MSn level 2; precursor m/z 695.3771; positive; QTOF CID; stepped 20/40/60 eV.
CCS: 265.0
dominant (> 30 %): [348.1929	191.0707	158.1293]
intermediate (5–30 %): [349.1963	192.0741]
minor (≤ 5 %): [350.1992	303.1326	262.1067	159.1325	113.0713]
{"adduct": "[2M+H]+", "formula": "C18H25N3O4", "precursor_ion": "C36H51N6O8+", "smiles": "CN(C)C(=O)N1CCN(C(=O)c2ccc3c(c2O)OC(C)(C)C3)CC1", "name": "4-(7-hydroxy-2,2-dimethyl-2,3-dihydro-1-benzofuran-6-carbonyl)-N,N-dimethylpiperazine-1-carboxamide"}
